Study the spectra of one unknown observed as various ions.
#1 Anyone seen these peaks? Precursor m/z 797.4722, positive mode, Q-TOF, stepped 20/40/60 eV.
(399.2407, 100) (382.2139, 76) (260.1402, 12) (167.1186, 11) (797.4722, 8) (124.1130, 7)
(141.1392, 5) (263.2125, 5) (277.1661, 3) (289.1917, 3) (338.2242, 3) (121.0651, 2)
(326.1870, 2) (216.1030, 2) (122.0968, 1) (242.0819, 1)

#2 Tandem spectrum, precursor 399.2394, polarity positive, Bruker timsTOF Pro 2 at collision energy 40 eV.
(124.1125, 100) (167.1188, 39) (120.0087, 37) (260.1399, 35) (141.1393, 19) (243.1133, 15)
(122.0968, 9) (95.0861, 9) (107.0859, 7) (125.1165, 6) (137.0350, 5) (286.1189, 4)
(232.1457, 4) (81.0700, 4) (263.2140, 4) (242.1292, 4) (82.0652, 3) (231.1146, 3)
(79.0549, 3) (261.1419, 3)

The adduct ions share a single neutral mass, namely 398.2325 from 797.4722 as [2M+H]+, 398.2321 from 399.2394 as [M+H]+.
{"formula": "C22H30N4O3", "fragments": "from the [M+H]+ precursor, 260.1399 C14H18N3O2+, 167.1188 C9H15N2O+, 141.1393 C8H17N2+, 124.1125 C8H14N+, 120.0087 C6H2NO2+", "smiles": "NC(=O)c1c[nH]c(C(=O)N2CCC(C3(NC(=O)CC4CC4C4CC4)CC3)CC2)c1"}
